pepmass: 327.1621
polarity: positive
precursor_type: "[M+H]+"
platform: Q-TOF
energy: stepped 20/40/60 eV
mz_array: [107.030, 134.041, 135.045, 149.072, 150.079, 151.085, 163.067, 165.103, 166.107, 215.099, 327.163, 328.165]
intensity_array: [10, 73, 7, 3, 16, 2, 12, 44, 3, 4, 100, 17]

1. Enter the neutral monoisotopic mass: 326.1543
2. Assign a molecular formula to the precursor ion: C18H20FN4O+
3. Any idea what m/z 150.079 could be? C8H10N2O+
4. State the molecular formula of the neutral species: C18H19FN4O
5. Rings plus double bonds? 11
6. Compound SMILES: Cc1nnc(C2CC23CCN(Cc2cc(C#N)ccc2F)CC3)o1
